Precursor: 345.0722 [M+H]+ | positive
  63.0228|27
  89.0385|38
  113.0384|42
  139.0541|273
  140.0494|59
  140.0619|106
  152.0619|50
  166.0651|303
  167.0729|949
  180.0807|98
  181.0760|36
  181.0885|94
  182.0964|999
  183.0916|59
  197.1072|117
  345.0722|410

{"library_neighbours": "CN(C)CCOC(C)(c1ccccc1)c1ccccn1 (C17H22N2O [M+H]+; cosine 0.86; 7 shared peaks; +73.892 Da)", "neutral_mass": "344.0653", "candidate_formulas": "C9H18ClN4O6P (-0.9 ppm), C17H16N2O2S2 (-1.2 ppm), C12H17ClN6S2 (+1.3 ppm), C15H17ClO7 (-3.9 ppm), C11H22Cl2N4S2 (-4.0 ppm); 59 CHNOPSFCl formulas within 5 ppm", "formula": "C17H16N2O2S2", "smiles": "Cc1cccc(-c2ncccc2CNS(=O)(=O)c2cccs2)c1", "name": "N-{[2-(3-METHYLPHENYL)PYRIDIN-3-YL]METHYL}THIOPHENE-2-SULFONAMIDE", "instrument": "Orbitrap ID-X, MSn scans merged into one pseudo-MS2", "collision_energy": "NCE 20/40/45/60 merged"}
